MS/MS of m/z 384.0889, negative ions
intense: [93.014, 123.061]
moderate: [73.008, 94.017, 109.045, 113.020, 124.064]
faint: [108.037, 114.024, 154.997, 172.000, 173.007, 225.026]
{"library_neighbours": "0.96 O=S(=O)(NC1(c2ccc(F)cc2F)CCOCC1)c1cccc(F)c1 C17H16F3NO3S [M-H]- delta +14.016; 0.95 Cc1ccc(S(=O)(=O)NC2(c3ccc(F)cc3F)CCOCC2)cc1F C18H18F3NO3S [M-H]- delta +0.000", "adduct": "[M-H]-", "neutral_mass": "385.0959", "formula": "C18H18F3NO3S", "fragments": "173.007 C7H6FO2S-, 154.997 C7H4FOS-, 113.020 C6H3F2-, 109.045 C7H6F-, 93.014 C6H2F-, 73.008 C6H-", "rdbe": "9", "smiles": "Cc1ccc(F)cc1S(=O)(=O)NC1(c2ccc(F)cc2F)CCOCC1", "instrument": "Bruker timsTOF Pro 2", "collision_energy": "60 eV", "ccs": "174.0"}
